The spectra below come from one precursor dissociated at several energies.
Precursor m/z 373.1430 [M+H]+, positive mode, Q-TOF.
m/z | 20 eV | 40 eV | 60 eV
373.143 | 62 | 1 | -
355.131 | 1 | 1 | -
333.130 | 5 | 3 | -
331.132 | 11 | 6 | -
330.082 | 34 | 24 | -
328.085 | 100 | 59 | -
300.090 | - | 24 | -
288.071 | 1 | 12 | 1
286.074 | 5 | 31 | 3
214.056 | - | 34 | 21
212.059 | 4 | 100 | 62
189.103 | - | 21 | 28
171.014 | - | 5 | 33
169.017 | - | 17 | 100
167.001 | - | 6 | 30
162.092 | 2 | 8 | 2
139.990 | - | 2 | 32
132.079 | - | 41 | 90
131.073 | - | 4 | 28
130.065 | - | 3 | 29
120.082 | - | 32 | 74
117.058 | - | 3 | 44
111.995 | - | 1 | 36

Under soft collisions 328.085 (C17H15ClN3O2+) leads; under hard collisions 169.017 (C7H6ClN2O+) leads.
Fragments	331.132 C17H20ClN4O+, 328.085 C17H15ClN3O2+, 300.090 C16H15ClN3O+, 286.074 C15H13ClN3O+, 212.059 C9H11ClN3O+, 189.103 C11H13N2O+, 169.017 C7H6ClN2O+, 167.001 C7H4ClN2O+
Formula	C19H21ClN4O2
Smiles	CC(=O)Nc1ccc2c(c1)CN(c1ncc(C(=O)N(C)C)cc1Cl)CC2
